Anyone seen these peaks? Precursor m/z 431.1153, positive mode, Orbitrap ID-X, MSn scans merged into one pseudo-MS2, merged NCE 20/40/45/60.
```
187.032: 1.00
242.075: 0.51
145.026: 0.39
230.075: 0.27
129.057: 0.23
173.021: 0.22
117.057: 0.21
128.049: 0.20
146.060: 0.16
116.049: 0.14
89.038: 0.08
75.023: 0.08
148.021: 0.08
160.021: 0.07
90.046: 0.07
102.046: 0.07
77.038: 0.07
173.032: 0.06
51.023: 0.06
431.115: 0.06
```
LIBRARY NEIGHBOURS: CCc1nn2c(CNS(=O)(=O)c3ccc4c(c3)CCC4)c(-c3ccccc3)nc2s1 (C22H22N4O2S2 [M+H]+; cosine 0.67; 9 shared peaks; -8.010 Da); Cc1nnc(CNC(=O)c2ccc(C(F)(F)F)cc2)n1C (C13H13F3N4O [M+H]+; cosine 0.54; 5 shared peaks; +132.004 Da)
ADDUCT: [M+H]+
NEUTRAL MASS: 430.1075
CANDIDATE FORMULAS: C14H17F2N8O4P (+0.4 ppm), C25H19ClN2O3 (-0.9 ppm), C21H17F3N4OS (+1.2 ppm), C17H21Cl2FN6O2 (-1.6 ppm), C23H24ClO4P (-4.8 ppm); 140 CHNOPSFCl formulas within 5 ppm
FORMULA: C21H17F3N4OS
SMILES: CCc1nn2c(CNC(=O)c3ccc(C(F)(F)F)cc3)c(-c3ccccc3)nc2s1
NAME: N-({2-ETHYL-6-PHENYLIMIDAZO[2,1-B][1,3,4]THIADIAZOL-5-YL}METHYL)-4-(TRIFLUOROMETHYL)BENZAMIDE
